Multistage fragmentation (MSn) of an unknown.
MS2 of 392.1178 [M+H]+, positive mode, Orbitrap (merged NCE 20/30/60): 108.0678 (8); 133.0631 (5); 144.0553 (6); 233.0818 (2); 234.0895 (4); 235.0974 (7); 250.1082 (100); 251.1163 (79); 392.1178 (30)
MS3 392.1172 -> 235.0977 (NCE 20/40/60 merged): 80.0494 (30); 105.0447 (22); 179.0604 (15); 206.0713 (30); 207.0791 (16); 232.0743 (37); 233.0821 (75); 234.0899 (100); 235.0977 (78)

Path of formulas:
C20H18N5O2S+ -(C6H7NO2S)-> C14H11N4+
Molecular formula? C20H17N5O2S. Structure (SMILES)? Nc1ccc(Nc2nc3ccccc3nc2NS(=O)(=O)c2ccccc2)cc1.
